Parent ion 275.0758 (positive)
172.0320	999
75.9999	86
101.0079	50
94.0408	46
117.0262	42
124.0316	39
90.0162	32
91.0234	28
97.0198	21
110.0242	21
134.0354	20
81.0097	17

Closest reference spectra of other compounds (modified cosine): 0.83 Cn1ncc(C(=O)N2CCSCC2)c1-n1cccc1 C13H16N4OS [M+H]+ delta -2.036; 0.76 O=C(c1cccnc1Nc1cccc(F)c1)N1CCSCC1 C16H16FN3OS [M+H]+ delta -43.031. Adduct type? [M+H]+. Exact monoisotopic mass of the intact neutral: 274.0678. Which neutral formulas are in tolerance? C12H13ClF2N2O (+0.3 ppm), C10H9F3N4O2 (+2.8 ppm), C7H11ClN8O2 (-3.0 ppm), C12H15FO4S (+3.7 ppm), C7H13F3N4O2S (-9.5 ppm); 36 CHNOPSFCl formulas within 10 ppm. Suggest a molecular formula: C10H9F3N4O2. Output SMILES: Cc1cc(C(=O)Nc2cn(C)nc2C(F)(F)F)no1. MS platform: Bruker timsTOF Pro 2. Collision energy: 60 eV. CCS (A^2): 157.4.
